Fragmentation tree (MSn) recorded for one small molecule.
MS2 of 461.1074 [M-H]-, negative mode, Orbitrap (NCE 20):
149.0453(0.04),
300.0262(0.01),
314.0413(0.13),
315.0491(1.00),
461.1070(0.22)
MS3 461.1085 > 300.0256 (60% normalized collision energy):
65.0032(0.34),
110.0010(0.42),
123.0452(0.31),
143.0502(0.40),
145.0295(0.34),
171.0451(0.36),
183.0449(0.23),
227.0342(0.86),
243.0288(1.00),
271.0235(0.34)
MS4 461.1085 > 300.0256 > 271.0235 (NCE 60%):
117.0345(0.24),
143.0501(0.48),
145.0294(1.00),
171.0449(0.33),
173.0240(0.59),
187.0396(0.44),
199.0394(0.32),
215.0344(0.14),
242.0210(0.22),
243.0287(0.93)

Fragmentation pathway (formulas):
C22H21O11- -(C7H13O4)-> C15H8O7- -(CHO)-> C14H7O6-
- What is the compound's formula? C22H22O11
- Is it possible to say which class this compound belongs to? Flavonoid glycosides
- SMILES: COc1cc(O)c2c(=O)c(OC3OC(C)C(O)C(O)C3O)c(-c3ccc(O)cc3)oc2c1O
